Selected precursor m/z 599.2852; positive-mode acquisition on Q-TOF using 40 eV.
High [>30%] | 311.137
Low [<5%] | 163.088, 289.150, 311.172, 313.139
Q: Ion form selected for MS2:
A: [2M+Na]+
Q: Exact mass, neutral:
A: 288.1474
Q: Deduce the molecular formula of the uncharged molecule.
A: C16H20N2O3
Q: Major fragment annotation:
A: 311.137 C16H20N2NaO3+
Q: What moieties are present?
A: amide; lactam; benzene ring
Q: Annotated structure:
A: CC1CCOC(C(=O)N2CCNC(=O)c3ccccc32)C1
